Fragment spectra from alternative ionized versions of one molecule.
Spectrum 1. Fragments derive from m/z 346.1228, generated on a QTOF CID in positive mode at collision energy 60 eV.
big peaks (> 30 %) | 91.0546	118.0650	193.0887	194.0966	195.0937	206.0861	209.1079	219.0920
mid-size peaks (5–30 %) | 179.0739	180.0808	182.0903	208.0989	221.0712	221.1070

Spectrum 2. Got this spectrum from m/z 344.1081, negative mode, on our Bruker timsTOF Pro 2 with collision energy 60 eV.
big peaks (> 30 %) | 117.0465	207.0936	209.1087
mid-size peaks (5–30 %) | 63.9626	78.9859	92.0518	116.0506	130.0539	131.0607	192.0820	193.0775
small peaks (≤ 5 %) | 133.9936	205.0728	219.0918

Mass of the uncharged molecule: 345.1155 from 346.1228 as [M+H]+, 345.1154 from 344.1081 as [M-H]-.
FORMULA	C17H19N3O3S
FRAGMENTS	from the [M-H]- precursor, 209.1087 C14H13N2-; 207.0936 C14H11N2-; 193.0775 C13H9N2-; 192.0820 C14H10N-; 117.0465 C7H5N2-
SMILES	CS(=O)(=O)NCC(=O)Nc1ccccc1N1CCc2ccccc21
NAME	N-[2-(2,3-dihydro-1H-indol-1-yl)phenyl]-2-methanesulfonamidoacetamide
